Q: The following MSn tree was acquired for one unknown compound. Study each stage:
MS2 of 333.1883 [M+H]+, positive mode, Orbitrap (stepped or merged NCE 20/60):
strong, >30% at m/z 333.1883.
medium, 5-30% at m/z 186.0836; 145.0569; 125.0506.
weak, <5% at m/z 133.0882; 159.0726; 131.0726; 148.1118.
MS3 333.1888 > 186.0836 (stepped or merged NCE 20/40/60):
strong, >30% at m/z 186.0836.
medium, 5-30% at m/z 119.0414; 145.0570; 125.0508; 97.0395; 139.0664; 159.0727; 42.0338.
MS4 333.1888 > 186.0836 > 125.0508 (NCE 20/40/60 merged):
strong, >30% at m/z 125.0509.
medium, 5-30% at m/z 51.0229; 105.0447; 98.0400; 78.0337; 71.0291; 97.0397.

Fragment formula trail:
C18H23F2N4+ -(C10H13N)-> C8H10F2N3+ -(C2H4FN)-> C6H6FN2+
1. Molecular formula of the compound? C18H22F2N4
2. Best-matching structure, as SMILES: Cc1nc(C(F)F)cc(N2CCN(c3cccc(C)c3C)CC2)n1
